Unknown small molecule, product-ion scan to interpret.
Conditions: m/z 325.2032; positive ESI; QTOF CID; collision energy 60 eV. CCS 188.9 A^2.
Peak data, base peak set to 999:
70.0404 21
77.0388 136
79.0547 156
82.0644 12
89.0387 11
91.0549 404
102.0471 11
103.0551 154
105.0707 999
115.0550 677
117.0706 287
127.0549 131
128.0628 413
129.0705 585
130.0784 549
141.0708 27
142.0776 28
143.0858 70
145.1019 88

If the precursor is [M+H]+, then M = 325.2032 - 1.0073 = 324.1959 Da.
Only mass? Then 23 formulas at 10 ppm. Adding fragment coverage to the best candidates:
C16H25FN4O2 -0.7 ppm, 96%
C19H24N4O +2.8 ppm, 99%
C12H21FN10 +7.6 ppm, 99%
C16H28N4OS -7.6 ppm, 96%
C19H24N4O or C12H21FN10? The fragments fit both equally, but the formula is C19H24N4O (+2.8 ppm, RDBE 10).
Candidate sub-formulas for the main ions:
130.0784 C10H10+, loss of C9H15N4O
129.0705 C10H9+, loss of C9H16N4O
128.0628 C10H8+, loss of C9H17N4O
117.0706 C9H9+, loss of C10H16N4O
115.0550 C9H7+, loss of C10H18N4O
105.0707 C8H9+, loss of C11H16N4O
91.0549 C7H7+, loss of C12H18N4O; benzyl/tropylium
Substructure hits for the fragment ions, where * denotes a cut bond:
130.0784 *c1ccccc1C1CC(*)C1
129.0705 *c1ccccc1C1CC(*)C1
128.0628 *c1ccccc1C1CC(*)C1
105.0707 *C(*)c1ccccc1C
The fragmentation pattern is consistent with c1(C2CC(N(C(=O)C(C)n3cncn3)C3CC3)C2)ccccc1C, formula C19H24N4O.
